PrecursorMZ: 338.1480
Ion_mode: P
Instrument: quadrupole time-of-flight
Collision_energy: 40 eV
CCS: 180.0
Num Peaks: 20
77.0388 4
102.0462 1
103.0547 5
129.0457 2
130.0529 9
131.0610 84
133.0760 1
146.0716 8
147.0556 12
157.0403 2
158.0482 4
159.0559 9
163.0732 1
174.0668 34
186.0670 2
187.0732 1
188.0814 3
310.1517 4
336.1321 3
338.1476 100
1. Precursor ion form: [M+H]+
2. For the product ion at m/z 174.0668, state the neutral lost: C8H11F3
3. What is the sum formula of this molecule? C17H18F3N3O
4. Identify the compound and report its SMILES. O=C(NCC1CCCC(C(F)(F)F)C1)c1cnnc2ccccc12
